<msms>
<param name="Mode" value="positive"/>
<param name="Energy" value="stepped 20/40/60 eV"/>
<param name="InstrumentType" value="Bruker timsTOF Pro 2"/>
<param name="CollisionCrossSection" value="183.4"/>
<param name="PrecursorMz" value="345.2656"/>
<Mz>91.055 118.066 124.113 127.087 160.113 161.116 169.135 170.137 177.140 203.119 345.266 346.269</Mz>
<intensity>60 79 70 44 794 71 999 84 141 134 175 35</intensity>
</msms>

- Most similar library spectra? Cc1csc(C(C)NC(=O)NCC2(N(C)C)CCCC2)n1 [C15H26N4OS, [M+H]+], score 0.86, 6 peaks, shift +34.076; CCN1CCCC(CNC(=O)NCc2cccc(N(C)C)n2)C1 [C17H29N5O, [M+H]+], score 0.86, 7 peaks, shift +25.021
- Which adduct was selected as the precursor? [M+H]+
- Monoisotopic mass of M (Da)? 344.2576
- Formula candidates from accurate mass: C20H32N4O (+2.1 ppm), C18H37N2O2P (-2.7 ppm), C19H37ClN2O (-3.2 ppm), C19H36O5 (+6.0 ppm); 11 CHNOPSFCl formulas within 10 ppm
- What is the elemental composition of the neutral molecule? C20H32N4O
- Structure, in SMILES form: CCCN1CCC(CNC(=O)NCc2ccccc2N2CCCC2)C1
